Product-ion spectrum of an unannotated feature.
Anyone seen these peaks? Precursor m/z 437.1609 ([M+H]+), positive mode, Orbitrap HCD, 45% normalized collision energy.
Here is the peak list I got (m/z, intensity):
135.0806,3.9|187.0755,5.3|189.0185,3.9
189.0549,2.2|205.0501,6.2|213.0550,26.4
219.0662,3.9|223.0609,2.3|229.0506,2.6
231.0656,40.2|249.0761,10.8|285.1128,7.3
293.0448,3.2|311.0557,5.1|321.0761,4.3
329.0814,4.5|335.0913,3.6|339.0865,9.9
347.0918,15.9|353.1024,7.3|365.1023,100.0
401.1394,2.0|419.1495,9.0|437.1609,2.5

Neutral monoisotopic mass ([M+H]+): 437.1609 - 1.0073 = 436.1536 Da
113 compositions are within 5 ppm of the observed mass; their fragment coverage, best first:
C25H24O7 +3.3 ppm, 95%
C18H30ClN2O6P +1.4 ppm, 56%
C23H24ClF3N2O +1.6 ppm, 49%
C22H25FO8 +0.6 ppm, 44%
Note: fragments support C25H24O7 best. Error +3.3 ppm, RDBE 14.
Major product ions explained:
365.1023 C21H17O6+, loss of C4H8O
347.0918 C21H15O5+, loss of C4H10O2
249.0761 C13H13O5+, loss of C12H12O2
231.0656 C13H11O4+, loss of C12H14O3
213.0550 C13H9O3+, loss of C12H16O4
These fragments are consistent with Erysenegalensein J, C25H24O7 (CC(C)=CCc1c2c(c(O)c3c1OC1Oc4cc(O)ccc4C1(O)C3=O)C=CC(C)(C)O2).
